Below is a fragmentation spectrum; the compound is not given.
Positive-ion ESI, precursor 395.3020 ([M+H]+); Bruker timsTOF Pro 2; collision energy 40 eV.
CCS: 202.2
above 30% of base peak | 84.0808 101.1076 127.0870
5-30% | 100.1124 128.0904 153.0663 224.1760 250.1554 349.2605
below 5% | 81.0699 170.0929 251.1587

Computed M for [M+H]+: 395.3020 - 1.0073 = 394.2947
Candidate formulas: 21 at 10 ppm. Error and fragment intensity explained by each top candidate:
C21H38N4O3 +0.8 ppm, 96%
C15H39N8O2P +3.5 ppm, 74%
C14H35FN10O2 +4.8 ppm, 74%
C17H34N10O +7.7 ppm, 74%
Fragment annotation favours C21H38N4O3, with a +0.8 ppm error and RDBE of 5.
Fragment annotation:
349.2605 C19H33N4O2+, loss of ethanol (C2H6O)
250.1554 C13H20N3O2+, loss of C8H19NO
224.1760 C12H22N3O+, loss of C9H17NO2
153.0663 C7H9N2O2+, loss of C14H30N2O
127.0870 C6H11N2O+, loss of C15H28N2O2
101.1076 C5H13N2+, loss of C16H26N2O3
84.0808 C5H10N+, loss of C16H29N3O3; tetrahydropyridinium (piperidine type)
Which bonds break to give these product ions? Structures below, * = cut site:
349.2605 *C1CCCCC1NC(=O)N1CCC(NC(=O)NC2CCCCC2)CC1
250.1554 *C(=O)N1CCC(NC(=O)NC2CCCCC2)CC1
224.1760 *N1CCC(NC(=O)NC2CCCCC2)CC1
153.0663 *C(=O)NC1CCN(C(*)=O)CC1
So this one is rac-4-[(cyclohexylcarbamoyl)amino]-N-[(1R,2R)-2-ethoxycyclohexyl]piperidine-1-carboxamide, C21H38N4O3, with SMILES CCOC1CCCCC1NC(=O)N1CCC(NC(=O)NC2CCCCC2)CC1.
